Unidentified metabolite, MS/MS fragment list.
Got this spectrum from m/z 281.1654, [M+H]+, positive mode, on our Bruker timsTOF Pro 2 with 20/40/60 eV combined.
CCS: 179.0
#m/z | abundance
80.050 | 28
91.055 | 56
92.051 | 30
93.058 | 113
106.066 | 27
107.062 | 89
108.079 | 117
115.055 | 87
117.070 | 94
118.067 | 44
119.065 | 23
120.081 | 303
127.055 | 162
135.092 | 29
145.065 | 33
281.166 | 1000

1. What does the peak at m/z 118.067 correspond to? C8H8N+
2. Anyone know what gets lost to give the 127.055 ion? C8H14N2O
3. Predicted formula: C18H20N2O
4. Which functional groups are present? amide; benzene ring; pyridine
5. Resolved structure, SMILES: CCc1cnccc1CNC(=O)C1CC1c1ccccc1
